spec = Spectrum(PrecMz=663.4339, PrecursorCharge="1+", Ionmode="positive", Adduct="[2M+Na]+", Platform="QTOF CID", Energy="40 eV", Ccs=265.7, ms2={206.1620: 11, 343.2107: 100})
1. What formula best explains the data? C17H28N4O2
2. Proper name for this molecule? 3-(4-ethylpiperazin-1-yl)-N-[2-(furan-2-yl)ethyl]pyrrolidine-1-carboxamide
3. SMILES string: CCN1CCN(C2CCN(C(=O)NCCc3ccco3)C2)CC1
